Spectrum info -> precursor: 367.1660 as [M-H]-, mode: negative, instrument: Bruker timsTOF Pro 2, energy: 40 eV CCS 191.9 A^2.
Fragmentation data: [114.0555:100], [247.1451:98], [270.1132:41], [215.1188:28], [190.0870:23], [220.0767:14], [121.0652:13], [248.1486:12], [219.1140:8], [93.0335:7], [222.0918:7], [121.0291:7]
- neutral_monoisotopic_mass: 368.1736
- Elemental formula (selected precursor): C21H23N2O4-
- Assigned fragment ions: 247.1451 C14H19N2O2-; 219.1140 C12H15N2O2-; 215.1188 C13H15N2O-; 190.0870 C11H12NO2-; 121.0652 C8H9O-; 121.0291 C7H5O2-; 93.0335 C6H5O-
- Which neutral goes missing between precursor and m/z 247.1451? C7H4O2
- Neutral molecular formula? C21H24N2O4
- Rings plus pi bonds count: 11
- Compound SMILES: C(OC)c1ccc(CNC(=O)C2CCCN2C(=O)c2ccccc2O)cc1
